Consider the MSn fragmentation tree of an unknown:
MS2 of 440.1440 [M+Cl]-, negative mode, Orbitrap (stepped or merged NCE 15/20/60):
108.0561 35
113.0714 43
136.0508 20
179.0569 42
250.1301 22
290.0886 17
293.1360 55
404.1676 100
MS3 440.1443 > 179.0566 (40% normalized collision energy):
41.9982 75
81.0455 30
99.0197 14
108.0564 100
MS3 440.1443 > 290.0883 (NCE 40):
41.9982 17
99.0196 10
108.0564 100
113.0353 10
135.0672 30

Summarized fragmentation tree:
C17H23ClN7O5- -(C10H16ClN3O3)-> C7H7N4O2-
C17H23ClN7O5- -(C5H11ClN2O)-> C12H12N5O4-
Formula: C17H23N7O5
What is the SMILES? CN1C(=O)CC(C(=O)NC(Cc2cnc[nH]2)C(=O)N2CCCC2C(N)=O)NC1=O
What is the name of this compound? Taltirelin
